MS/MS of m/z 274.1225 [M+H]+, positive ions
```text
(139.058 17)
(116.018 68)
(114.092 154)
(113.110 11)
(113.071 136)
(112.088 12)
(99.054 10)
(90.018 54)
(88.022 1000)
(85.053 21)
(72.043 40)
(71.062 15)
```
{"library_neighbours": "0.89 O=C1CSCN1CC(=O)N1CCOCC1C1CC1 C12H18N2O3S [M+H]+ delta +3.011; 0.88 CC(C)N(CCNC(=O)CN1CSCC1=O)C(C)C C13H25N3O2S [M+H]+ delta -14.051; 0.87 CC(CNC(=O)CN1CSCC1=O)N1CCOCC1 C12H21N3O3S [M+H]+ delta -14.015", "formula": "C11H19N3O3S", "fragments": "116.018 C4H6NOS+; 114.092 C6H12NO+; 113.071 C5H9N2O+; 88.022 C3H6NS+", "smiles": "CC(C)C(=O)NCCNC(=O)CN1CSCC1=O", "instrument": "Bruker timsTOF Pro 2", "collision_energy": "60 eV", "ccs": "161.1"}
